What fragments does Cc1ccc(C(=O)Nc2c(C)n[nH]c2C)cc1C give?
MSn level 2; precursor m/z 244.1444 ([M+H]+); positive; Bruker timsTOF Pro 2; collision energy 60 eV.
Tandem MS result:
# ABUNDANT
77.0391 [C6H5+] / 105.0704 [C8H9+] / 79.0547 / 103.0547 [C8H7+]
# LESS ABUNDANT
133.0652 [C9H9O+]
# LOW ABUNDANCE
91.0547 [C7H7+] / 95.0613 [C5H7N2+]
Collision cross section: 168.4
